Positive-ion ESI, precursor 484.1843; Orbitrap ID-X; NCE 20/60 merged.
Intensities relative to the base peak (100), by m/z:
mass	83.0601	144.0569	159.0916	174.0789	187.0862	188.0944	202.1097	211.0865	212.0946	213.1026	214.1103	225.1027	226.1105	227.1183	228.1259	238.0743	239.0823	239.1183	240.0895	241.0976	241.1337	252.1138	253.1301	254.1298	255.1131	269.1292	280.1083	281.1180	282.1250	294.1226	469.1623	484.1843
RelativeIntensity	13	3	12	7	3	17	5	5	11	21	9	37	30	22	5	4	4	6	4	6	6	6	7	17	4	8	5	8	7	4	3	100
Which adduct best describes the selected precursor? [M+H]+. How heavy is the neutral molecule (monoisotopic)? 483.1770. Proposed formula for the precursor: C26H25F3N3O3+. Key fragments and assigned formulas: 227.1183 C14H15N2O+; 226.1105 C14H14N2O+; 225.1027 C14H13N2O+. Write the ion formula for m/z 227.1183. C14H15N2O+. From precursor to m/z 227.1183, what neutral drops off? C12H10F3NO2. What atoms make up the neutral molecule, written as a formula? C26H24F3N3O3. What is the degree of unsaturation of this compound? 15. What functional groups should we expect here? lactam; methoxy; benzene ring; morpholine; imidazole; aryl fluoride. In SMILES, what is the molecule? C1OCC2CCC(=Cc3ccc(-n4cnc(C)c4)c(OC)c3)C(=O)N2C1c1cc(F)c(F)c(F)c1. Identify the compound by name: gamma-Secretase Modulators.
